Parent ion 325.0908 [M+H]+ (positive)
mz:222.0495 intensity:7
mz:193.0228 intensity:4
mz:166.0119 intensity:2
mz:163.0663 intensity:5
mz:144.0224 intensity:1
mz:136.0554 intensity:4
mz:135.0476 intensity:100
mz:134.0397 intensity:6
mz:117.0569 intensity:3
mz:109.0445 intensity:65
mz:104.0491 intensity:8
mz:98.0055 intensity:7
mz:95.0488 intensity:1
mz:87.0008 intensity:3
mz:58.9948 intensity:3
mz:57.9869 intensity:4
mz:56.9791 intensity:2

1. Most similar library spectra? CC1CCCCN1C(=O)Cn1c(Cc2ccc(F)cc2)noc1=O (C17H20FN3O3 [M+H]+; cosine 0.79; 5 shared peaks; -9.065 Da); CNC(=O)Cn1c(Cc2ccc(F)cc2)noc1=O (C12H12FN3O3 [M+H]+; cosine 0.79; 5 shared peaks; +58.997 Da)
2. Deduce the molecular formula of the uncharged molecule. C17H13FN4S
3. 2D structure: Fc1ccc(Cc2nc3n(n2)N=C(c2ccccc2)CS3)cc1
4. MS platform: Orbitrap ID-X
5. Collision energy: NCE 60
